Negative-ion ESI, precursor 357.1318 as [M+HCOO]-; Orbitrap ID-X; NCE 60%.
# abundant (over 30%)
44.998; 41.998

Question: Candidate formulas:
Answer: C15H16N6O2 (+0.4 ppm), C11H21FN2O7 (+1.0 ppm), C12H25FN2O2S2 (-1.8 ppm), C15H24N2OS2 (+1.9 ppm), C13H29O2PS2 (-3.4 ppm); 23 CHNOPSFCl formulas within 5 ppm
Question: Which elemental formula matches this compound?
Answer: C15H16N6O2
Question: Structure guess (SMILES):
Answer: O=C1NCCN1C(=O)N1CC(n2cc(-c3ccccc3)nn2)C1
